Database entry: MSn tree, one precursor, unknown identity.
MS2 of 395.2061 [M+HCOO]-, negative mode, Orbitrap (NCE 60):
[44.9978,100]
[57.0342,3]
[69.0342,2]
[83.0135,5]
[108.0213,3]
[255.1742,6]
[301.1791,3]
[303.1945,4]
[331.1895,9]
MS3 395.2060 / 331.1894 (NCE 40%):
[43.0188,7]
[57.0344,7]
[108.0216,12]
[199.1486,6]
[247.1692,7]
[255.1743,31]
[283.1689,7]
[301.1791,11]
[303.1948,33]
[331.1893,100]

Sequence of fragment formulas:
C21H31O7-, minus CH4O3 gives C20H27O4-
Elemental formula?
C20H30O5
Compound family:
Prenol lipids / Terpene lactones
Predicted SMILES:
C=C1CCC2C(C)(CO)C(O)CCC2(C)C1CC(O)C1=CCOC1=O
